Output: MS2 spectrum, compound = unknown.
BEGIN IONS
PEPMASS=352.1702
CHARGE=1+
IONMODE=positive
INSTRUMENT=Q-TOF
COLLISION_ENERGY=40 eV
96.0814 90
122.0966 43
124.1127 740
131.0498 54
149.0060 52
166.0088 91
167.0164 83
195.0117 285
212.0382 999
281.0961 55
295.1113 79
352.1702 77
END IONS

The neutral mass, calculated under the [M+H]+ assumption, is 352.1702 - 1.0073 = 351.1629 Da.
Mass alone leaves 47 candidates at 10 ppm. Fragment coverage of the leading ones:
C10H25N9OS2 +1.6 ppm, 92%
C15H19F2N7O +2.9 ppm, 95%
C17H25N3O3S +3.6 ppm, 100%
C12H26ClN7OS +6.0 ppm, 96%
C14H23F2N3O5 +6.7 ppm, 94%
On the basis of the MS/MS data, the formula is C17H25N3O3S (+3.6 ppm; 7 rings and double bonds).
Fragments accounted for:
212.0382 C9H10NO3S+, loss of C8H16N2
195.0117 C9H7O3S+, loss of C8H19N3
167.0164 C8H7O2S+, loss of C9H19N3O
124.1127 C8H14N+, loss of C9H12N2O3S
96.0814 C6H10N+, loss of C11H16N2O3S
Which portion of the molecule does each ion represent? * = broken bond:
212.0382 *C(=O)c1cc(C)c(C)c(S(N)(=O)=O)c1
195.0117 *C(=O)c1cc(C)c(C)c(S(*)(=O)=O)c1
167.0164 *c1cc(C)c(C)c(S(*)(=O)=O)c1
124.1127 *C1CCN(C2CC2)CC1
Answer: N-(1-cyclopropylpiperidin-4-yl)-3,4-dimethyl-5-sulfamoylbenzamide; C17H25N3O3S; Cc1cc(C(=O)NC2CCN(C3CC3)CC2)cc(S(N)(=O)=O)c1C
